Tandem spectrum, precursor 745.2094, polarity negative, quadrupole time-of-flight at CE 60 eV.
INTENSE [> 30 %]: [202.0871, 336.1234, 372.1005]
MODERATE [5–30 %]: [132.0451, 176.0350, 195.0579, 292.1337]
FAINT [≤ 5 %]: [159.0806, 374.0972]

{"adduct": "[2M-H]-", "formula": "C20H20ClNO4", "smiles": "O=C(O)c1cccc(CNC(=O)C2(c3ccccc3Cl)CCOCC2)c1"}
